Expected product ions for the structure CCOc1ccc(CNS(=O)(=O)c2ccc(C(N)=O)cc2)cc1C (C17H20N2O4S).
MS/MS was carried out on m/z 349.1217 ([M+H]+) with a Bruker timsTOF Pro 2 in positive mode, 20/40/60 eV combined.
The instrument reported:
MZ = { 75.023,77.039,91.054,92.050,103.018,105.034,109.065,120.045,121.065,137.096,147.081,149.096,168.996,184.006,186.003,198.022,213.033,215.030,332.095,349.123 };
I = { 7,10,6,4,47,6,4,41,100,5,11,35,3,43,3,10,63,4,37,4 };
CCS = 172.6
